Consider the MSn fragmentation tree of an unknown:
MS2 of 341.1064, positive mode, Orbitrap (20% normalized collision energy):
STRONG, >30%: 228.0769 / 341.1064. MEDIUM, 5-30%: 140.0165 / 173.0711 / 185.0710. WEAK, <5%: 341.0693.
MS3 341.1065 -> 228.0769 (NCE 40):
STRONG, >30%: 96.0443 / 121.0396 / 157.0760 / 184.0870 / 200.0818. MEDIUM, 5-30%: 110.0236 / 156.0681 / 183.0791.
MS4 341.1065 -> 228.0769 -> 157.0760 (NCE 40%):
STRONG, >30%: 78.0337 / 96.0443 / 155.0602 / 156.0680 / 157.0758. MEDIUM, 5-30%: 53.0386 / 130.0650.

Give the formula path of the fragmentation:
C17H17N4O2S+ -(C5H7NS)-> C12H10N3O2+ -(C2HNO2)-> C10H9N2+
1. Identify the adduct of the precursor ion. [M+H]+
2. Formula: C17H16N4O2S
3. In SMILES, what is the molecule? C(=O)(c1sc(C)nc1C)N1CCc2nc3ccccn3c(=O)c2C1
